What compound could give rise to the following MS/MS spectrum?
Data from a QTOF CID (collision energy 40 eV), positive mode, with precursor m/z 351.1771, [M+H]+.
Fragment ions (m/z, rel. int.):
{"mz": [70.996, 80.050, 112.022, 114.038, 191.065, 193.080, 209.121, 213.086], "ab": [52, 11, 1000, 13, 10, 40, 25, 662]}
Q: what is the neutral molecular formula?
C16H23FN6S
Which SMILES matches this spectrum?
Cc1nc(CN2CC(F)CC2CN(C)Cc2nccc(N)n2)cs1
